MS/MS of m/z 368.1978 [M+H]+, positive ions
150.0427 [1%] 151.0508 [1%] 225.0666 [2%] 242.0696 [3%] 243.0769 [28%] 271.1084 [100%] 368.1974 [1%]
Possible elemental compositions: C11H26FN9O2S (-2.4 ppm), C21H25N3O3 (+2.5 ppm), C16H26ClN7O (+4.9 ppm), C15H30ClN3O5 (+8.5 ppm); 47 CHNOPSFCl formulas within 10 ppm
Neutral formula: C21H25N3O3
Annotated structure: CCOc1ccc(Oc2cc(CNC(=O)N3CCC4CC4C3)ccn2)cc1
Instrument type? Bruker timsTOF Pro 2
Collision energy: 40 eV
Collision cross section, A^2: 193.9
